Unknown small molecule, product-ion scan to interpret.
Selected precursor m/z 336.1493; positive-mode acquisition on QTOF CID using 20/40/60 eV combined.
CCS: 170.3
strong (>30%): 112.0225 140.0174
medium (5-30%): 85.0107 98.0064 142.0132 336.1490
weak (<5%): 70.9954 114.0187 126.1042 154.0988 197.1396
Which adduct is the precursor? [M+H]+
Exact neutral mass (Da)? 335.1416
Neutral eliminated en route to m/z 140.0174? C9H16N4O
Which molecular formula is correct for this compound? C15H21N5O2S
Functional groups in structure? amide, morpholine, thiazole
Candidate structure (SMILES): CC(C)c1n[nH]c(C2CN(C(=O)CCc3cscn3)CCO2)n1
